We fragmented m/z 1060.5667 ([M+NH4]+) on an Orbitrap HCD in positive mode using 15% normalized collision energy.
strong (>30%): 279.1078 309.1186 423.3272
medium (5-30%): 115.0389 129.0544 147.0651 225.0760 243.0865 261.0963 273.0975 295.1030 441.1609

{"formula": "C52H82O21", "fragments": "441.1609 C17H29O13+; 309.1186 C12H21O9+; 147.0651 C6H11O4+; 129.0544 C6H9O3+; 115.0389 C5H7O3+", "np_class": "Terpenoids; Triterpenoids; Oleanane triterpenoids", "smiles": "C=C1CCC2(C(=O)OC3OC(CO)C(O)C(O)C3O)CCC3(C)C(=CCC4C5(C)CCC(OC6OC(CO)C(OC7OC(C)C(O)C(O)C7O)C(OC7OCC(O)C(O)C7O)C6O)C(C)(C)C5CCC43C)C2C1", "reported_from": "Euptelea polyandra"}
